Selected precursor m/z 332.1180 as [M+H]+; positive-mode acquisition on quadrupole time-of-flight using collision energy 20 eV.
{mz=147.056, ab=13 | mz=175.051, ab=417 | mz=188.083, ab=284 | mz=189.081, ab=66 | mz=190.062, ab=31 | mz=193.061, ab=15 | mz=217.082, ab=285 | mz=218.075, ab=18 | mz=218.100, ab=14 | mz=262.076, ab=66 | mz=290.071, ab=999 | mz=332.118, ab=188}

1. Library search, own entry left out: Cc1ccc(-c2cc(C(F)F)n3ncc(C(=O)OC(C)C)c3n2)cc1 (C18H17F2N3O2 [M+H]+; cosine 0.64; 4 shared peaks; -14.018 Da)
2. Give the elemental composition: C15H17N5O2S
3. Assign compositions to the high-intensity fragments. 290.071 C12H12N5O2S+, 262.076 C11H12N5OS+, 188.083 C10H10N3O+, 175.051 C9H7N2O2+
4. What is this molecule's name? 6-ethyl-N-methyl-3-propyl-N-(1,3,4-thiadiazol-2-yl)-[1,2]oxazolo[5,4-b]pyridine-4-carboxamide
5. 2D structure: CCCc1noc2nc(CC)cc(C(=O)N(C)c3nncs3)c12
